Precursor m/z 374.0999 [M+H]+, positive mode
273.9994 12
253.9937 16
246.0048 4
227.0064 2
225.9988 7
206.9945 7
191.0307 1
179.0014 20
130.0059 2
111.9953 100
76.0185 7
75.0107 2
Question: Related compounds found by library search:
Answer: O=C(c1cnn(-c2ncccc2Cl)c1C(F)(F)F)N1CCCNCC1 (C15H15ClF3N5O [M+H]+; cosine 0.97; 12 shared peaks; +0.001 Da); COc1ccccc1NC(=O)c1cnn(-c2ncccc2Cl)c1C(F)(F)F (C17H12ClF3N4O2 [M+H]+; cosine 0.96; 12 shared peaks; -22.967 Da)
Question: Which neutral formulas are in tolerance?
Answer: C14H22ClF2NO4S (0.0 ppm), C11H16F4N5O3P (-0.2 ppm), C15H15ClF3N5O (+2.4 ppm), C10H20F5N3O2S2 (+2.4 ppm), C20H20ClNO2S (+6.2 ppm); 126 CHNOPSFCl formulas within 10 ppm
Question: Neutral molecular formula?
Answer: C15H15ClF3N5O
Question: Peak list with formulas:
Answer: 273.9994 C10H4ClF3N3O+, 253.9937 C10H3ClF2N3O+, 246.0048 C9H4ClF3N3+, 111.9953 C5H3ClN+, 76.0185 C5H2N+
Question: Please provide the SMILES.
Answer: NC1CCN(C(=O)c2cnn(-c3ncccc3Cl)c2C(F)(F)F)CC1
Question: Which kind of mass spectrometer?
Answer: Bruker timsTOF Pro 2
Question: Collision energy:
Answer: 60 eV
Question: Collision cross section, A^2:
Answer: 177.7
